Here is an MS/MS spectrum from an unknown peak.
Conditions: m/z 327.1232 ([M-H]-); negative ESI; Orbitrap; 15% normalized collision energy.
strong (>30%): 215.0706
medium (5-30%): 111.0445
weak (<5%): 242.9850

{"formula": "C19H20O5", "smiles": "O=C1CCCC(O)=C1C(C1=C(O)CCCC1=O)c1ccc(O)cc1", "name": "2,2'-(4-Hydroxybenzylidene)bis(3-hydroxy-2-cyclohexene-1-one)"}
